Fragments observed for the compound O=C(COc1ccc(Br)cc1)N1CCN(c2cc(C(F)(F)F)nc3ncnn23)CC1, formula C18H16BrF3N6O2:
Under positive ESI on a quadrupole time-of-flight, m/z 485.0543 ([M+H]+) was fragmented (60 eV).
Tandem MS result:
68.0498 = 3 C4H6N+
83.0728 = 5 C5H9N+
111.0679 = 2
132.0563 = 2
188.0306 = 3
188.0705 = 3 C11H10NO2+
202.0467 = 86
204.0498 = 6 C6H5F3N5+
216.0497 = 100 C7H5F3N5+
228.0492 = 4 C8H5F3N5+
229.0569 = 12
230.0649 = 27 C8H7F3N5+
271.0904 = 3 C10H10F3N6+
CCS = 183.4
